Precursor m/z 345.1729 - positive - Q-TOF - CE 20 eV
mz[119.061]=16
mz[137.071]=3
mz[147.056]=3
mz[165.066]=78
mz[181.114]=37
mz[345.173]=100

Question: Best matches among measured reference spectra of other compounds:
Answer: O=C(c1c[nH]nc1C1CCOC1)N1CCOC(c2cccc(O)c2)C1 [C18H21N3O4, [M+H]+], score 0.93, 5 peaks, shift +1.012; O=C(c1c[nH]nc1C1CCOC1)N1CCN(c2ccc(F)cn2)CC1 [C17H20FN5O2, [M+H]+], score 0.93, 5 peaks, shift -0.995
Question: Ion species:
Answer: [M+H]+
Question: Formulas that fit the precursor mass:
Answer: C18H21FN4O2 (+2.2 ppm), C21H20N4O (+5.6 ppm), C16H20F4N4 (+9.3 ppm); 54 CHNOPSFCl formulas within 10 ppm
Question: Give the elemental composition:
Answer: C18H21FN4O2
Question: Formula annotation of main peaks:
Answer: 181.114 C10H14FN2+, 165.066 C8H9N2O2+, 147.056 C8H7N2O+, 137.071 C7H9N2O+, 119.061 C7H7N2+
Question: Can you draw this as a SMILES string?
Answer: O=C(c1c[nH]nc1C1CCOC1)N1CCN(c2ccc(F)cc2)CC1
Question: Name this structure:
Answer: 1-(4-fluorophenyl)-4-[3-(oxolan-3-yl)-1H-pyrazole-4-carbonyl]piperazine
